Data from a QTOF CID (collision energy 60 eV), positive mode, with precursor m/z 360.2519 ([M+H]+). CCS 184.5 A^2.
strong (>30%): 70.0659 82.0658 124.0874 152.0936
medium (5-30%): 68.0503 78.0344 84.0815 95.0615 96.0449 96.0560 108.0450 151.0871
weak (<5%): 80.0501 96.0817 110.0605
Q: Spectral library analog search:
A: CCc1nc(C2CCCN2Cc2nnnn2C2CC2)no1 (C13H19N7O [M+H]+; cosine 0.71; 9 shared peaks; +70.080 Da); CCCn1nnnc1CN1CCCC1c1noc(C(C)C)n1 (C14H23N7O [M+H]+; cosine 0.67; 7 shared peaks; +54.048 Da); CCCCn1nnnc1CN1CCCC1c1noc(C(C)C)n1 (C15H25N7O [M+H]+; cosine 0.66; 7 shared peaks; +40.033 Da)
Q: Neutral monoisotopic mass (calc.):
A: 359.2434
Q: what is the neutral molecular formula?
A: C18H29N7O
Q: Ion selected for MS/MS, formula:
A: C18H30N7O+
Q: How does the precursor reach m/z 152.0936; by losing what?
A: C12H20N2O
Q: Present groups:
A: tertiary amine, pyridine, pyrrolidine
Q: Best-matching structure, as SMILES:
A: CN(C)Cc1cc(OC2CCN(Cc3nnnn3C(C)(C)C)C2)ccn1
